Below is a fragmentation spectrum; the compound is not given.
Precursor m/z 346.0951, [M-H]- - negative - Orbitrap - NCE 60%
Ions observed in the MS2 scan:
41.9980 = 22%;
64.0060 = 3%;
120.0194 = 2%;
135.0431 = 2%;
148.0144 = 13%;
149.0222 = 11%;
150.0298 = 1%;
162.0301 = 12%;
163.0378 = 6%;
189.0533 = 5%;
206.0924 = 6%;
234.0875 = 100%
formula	C17H18ClN3O3
smiles	c1cccc(Cl)c1C1NC(=O)NC2=C1C(=O)N(CC1CCCO1)C2
